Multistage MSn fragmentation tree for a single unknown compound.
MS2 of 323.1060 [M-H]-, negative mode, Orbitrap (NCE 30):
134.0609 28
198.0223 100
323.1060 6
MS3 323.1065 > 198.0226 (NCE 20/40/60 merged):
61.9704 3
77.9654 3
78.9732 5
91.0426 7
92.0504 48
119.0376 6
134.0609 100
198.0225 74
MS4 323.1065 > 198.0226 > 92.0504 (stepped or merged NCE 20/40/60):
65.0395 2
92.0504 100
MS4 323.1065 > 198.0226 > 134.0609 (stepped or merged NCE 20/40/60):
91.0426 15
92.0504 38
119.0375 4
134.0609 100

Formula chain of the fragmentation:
C15H19N2O4S- -(C7H11NO)-> C8H8NO3S- -(C2H2O3S)-> C6H6N-
{"formula": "C15H20N2O4S", "name": "acetohexamide", "smiles": "CC(=O)c1ccc(S(=O)(=O)NC(=O)NC2CCCCC2)cc1"}
